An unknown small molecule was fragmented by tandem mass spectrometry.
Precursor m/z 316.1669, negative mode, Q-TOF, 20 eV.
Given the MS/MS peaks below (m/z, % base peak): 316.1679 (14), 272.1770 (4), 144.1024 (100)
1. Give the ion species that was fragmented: [M-H]-
2. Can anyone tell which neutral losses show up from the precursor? CO2 (carbon dioxide) to 272.1770
3. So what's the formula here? C17H23N3O3
4. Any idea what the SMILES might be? Cn1nc(CC(=O)N(CC(=O)O)CC(C)(C)C)c2ccccc21
